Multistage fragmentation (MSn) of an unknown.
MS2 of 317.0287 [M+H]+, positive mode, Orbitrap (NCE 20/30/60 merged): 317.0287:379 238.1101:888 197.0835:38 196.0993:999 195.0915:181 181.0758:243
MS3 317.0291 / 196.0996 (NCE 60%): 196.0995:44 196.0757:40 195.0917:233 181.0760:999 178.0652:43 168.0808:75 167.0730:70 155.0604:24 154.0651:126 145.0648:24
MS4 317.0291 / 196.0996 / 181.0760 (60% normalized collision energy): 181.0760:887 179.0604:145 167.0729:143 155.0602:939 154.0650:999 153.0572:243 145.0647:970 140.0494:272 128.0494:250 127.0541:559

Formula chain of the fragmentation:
C15H14BrN2O+, minus C2H2BrO gives C13H12N2+, minus CH3 gives C12H9N2+
{"formula": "C15H13BrN2O", "smiles": "c12cc(NC(C)=O)ccc1n(C)c1ccc(Br)cc21"}
